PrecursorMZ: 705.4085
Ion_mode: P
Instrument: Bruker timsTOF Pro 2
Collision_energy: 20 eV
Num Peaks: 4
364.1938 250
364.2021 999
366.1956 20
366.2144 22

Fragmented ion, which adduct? [2M+Na]+. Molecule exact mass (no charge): 341.2103. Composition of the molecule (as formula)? C20H27N3O2.
